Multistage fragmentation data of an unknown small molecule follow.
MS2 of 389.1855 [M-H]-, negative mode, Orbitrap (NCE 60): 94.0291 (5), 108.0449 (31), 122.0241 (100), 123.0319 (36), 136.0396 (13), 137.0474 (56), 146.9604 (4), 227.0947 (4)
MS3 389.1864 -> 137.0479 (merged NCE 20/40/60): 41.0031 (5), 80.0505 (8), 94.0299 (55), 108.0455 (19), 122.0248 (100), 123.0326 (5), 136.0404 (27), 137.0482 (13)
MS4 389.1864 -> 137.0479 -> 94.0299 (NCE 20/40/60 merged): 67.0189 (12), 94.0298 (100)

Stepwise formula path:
C24H25N2O3- -(C17H18NO)-> C7H7NO2- -(C2H3O)-> C5H4NO-
{"formula": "C24H26N2O3", "smiles": "Cc1ccc(COc2cn(CC(=O)NCCc3ccccc3)c(C)cc2=O)cc1"}
